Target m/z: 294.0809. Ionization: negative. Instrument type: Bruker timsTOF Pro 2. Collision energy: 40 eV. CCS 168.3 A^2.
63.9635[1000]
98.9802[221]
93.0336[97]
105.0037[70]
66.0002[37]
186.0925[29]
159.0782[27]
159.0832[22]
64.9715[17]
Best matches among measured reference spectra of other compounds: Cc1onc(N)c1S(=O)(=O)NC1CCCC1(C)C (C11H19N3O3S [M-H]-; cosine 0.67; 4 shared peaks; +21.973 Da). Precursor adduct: [M-H]-. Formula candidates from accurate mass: C14H17NO4S (+1.2 ppm), C8H18N5O3PS (+4.7 ppm), C11H15F2NO6 (+4.9 ppm), C10H16F2N3O3P (-5.3 ppm), C11H19Cl2N3O2 (+9.3 ppm); 38 CHNOPSFCl formulas within 10 ppm. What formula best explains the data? C14H17NO4S. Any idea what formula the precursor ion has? C14H16NO4S-. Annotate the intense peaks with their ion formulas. 98.9802 C3HNOS-; 93.0336 C6H5O-; 66.0002 C3NO-; 63.9635 O2S-. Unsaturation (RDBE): 7. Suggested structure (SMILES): O=C(NC1CCCOc2ccccc21)C1CS(=O)(=O)C1.
